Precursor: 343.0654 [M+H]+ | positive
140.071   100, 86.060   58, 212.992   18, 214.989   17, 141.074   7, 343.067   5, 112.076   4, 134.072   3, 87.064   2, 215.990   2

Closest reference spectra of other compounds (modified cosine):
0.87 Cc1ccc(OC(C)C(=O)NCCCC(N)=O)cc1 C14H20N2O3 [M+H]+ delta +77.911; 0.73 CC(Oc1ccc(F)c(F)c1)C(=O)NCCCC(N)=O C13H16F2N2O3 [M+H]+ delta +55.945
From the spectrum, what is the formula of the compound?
C14H19BrN2O3
Annotated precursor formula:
C14H20BrN2O3+
What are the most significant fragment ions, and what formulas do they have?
212.992 C9H10BrO+, 140.071 C7H10NO2+, 112.076 C6H10NO+, 86.060 C4H8NO+
Structural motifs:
amide; benzene ring; aryl bromide
Structural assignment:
Cc1ccc(OC(C)C(=O)NCCCC(N)=O)c(Br)c1
MS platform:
Bruker timsTOF Pro 2
CE:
20 eV
CCS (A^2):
170.9
